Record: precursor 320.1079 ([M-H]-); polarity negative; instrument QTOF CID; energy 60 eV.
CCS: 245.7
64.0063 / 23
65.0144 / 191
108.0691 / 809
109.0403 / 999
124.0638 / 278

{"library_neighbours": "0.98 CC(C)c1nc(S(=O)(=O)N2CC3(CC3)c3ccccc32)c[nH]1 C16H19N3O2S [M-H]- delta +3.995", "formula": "C15H19N3O3S", "fragments": "108.0691 C6H8N2-; 65.0144 C3HN2-", "groups": "aniline nitrogen, sulfonamide, benzene ring, imidazole", "smiles": "CC1CN(S(=O)(=O)c2c[nH]c(C(C)C)n2)c2ccccc2O1", "name": "2-methyl-4-{[2-(propan-2-yl)-1H-imidazol-4-yl]sulfonyl}-3,4-dihydro-2H-1,4-benzoxazine"}
